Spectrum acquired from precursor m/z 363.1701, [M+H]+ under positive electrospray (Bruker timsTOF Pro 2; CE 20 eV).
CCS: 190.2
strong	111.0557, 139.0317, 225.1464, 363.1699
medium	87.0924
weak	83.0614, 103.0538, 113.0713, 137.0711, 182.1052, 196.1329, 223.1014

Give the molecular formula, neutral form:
C17H23ClN6O
Library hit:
2-(4-{4-[1-(2-chlorophenyl)ethyl]piperazine-1-carbonyl}-1H-1,2,3-triazol-1-yl)ethan-1-amine
Output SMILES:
CC(c1ccccc1Cl)N1CCN(C(=O)c2cn(CCN)nn2)CC1
